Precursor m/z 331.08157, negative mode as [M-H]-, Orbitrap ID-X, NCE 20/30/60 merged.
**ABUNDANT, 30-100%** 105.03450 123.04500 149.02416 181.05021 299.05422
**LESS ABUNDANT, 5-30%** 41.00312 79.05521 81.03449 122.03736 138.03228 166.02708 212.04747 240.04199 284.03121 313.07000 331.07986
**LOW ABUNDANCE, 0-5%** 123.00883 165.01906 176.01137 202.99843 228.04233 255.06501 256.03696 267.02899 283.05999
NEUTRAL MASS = 332.0896
FORMULA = C17H16O7
FRAGMENTS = 299.05422 C16H11O6-, 149.02416 C8H5O3-, 105.03450 C7H5O-
NP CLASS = Polyketides; Aromatic polyketides; Benzophenones
SMILES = COC(=O)c1cc(OC)cc(O)c1C(=O)c1c(O)cc(C)cc1O
NAME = Isosulochrin
REPORTED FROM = Pestalotiopsis fici, Pestalotiopsis theae, Pestalotiopsis guepinii
